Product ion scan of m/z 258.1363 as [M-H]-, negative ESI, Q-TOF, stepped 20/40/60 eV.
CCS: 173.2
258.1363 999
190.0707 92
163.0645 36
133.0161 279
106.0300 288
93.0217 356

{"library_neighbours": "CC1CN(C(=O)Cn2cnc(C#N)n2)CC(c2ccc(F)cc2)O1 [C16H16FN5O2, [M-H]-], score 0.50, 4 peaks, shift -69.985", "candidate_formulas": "C13H17N5O (+1.0 ppm), C8H17F4N5 (+6.1 ppm), C7H19F2N5O3 (-7.8 ppm); 8 CHNOPSFCl formulas within 10 ppm", "formula": "C13H17N5O", "smiles": "C1CCC(N(C(=O)Cn2cnc(C#N)n2)C2CC2)C1"}
